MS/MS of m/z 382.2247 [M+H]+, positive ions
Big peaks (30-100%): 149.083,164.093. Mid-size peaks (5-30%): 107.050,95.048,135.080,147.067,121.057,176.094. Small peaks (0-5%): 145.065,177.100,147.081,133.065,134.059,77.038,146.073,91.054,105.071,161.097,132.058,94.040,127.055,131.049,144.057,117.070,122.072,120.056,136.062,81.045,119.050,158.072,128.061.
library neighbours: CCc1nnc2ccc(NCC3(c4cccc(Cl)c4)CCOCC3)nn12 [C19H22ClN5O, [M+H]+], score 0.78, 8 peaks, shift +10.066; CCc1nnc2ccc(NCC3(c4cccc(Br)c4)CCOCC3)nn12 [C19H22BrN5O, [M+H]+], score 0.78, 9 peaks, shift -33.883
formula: C21H27N5O2
diagnostic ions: 77.038 = phenyl
name: N-{[4-(4-ethoxyphenyl)oxan-4-yl]methyl}-3-ethyl-[1,2,4]triazolo[4,3-b]pyridazin-6-amine
smiles: n1c(NCC2(c3ccc(OCC)cc3)CCOCC2)ccc2nnc(CC)n12
instrument: Bruker timsTOF Pro 2
collision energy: 60 eV
ccs: 198.2
